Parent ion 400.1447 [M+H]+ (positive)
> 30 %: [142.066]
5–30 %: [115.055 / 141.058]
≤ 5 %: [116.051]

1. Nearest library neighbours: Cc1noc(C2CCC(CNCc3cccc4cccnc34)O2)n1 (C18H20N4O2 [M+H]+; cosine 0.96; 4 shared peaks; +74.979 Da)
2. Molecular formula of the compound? C19H21N5O3S
3. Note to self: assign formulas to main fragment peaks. 142.066 C10H8N+
4. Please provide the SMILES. C1CCN(c2ccnn2C)C(=O)C1NS(=O)(=O)Cc1cccc2cccnc12
5. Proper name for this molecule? N-[1-(1-methyl-1H-pyrazol-5-yl)-2-oxopiperidin-3-yl]-1-(quinolin-8-yl)methanesulfonamide
6. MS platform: Bruker timsTOF Pro 2
7. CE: 60 eV
8. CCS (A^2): 181.2
